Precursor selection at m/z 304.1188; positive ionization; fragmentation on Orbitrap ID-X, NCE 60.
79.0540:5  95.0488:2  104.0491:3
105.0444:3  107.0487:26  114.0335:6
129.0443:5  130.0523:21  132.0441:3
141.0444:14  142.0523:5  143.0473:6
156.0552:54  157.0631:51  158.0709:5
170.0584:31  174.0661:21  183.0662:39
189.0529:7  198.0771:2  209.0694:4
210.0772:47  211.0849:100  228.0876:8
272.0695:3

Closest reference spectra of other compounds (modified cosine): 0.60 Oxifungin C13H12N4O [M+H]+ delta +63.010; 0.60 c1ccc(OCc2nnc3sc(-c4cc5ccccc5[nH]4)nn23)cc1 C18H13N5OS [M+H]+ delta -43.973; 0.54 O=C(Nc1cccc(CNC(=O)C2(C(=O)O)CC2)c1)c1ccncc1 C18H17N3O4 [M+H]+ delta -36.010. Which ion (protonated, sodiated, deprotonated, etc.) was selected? [M+H]+. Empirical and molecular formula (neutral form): C17H13N5O. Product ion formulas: 228.0876 C11H10N5O+; 211.0849 C11H9N5+; 210.0772 C11H8N5+; 107.0487 C7H7O+; 79.0540 C6H7+. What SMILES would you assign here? c1ccc(OCc2nc3nccc(-c4cccnc4)n3n2)cc1.
